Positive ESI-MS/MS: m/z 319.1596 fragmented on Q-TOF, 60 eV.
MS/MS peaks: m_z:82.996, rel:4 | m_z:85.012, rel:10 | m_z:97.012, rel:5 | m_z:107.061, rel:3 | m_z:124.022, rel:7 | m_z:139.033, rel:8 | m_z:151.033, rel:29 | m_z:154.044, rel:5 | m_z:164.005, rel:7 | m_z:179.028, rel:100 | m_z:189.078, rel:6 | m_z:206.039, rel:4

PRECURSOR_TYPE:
[M+H]+
Which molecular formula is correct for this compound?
C16H22N4OS
Write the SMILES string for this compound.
CCc1csc(-n2cc(C(=O)N3C(C)CCCC3C)cn2)n1
